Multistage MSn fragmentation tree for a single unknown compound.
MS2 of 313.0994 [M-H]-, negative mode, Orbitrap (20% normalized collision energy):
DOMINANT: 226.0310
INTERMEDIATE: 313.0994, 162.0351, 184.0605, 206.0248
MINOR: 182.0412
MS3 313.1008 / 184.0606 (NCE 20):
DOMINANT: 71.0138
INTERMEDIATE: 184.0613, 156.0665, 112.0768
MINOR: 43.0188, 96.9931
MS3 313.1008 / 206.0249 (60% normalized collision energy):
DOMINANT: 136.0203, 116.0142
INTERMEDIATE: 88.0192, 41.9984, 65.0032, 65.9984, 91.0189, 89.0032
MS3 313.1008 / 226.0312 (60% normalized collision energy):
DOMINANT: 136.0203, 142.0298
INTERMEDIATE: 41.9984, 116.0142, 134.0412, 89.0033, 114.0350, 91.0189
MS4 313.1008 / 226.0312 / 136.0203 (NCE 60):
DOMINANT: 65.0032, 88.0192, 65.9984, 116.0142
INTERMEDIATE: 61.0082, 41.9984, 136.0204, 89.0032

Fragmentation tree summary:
C14H15F2N2O4-, minus C6H5F2N gives C8H10NO4-
What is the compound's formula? C14H16F2N2O4. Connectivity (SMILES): O=C(CC(C(=O)O)N1CCOCC1)Nc1ccc(F)cc1F. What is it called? 4-((2,4-difluorophenyl)amino)-2-morpholino-4-oxobutanoic acid.
